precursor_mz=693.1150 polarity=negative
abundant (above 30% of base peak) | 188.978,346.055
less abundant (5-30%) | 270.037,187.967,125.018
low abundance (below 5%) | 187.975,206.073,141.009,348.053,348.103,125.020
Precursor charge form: [2M-H]-
Neutral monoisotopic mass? 347.0594
What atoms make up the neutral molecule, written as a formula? C14H18ClNO5S
Give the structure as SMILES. COCC1(C(=O)O)CCCN1S(=O)(=O)c1ccc(Cl)c(C)c1
What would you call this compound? 1-(4-chloro-3-methylbenzenesulfonyl)-2-(methoxymethyl)pyrrolidine-2-carboxylic acid
Instrument: Bruker timsTOF Pro 2
Energy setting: 20/40/60 eV combined
